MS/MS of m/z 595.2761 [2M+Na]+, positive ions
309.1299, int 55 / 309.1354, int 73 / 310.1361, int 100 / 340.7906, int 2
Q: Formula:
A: C15H18N4O2
Q: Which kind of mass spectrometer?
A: Bruker timsTOF Pro 2
Q: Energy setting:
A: 20 eV
Q: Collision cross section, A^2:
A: 236.3
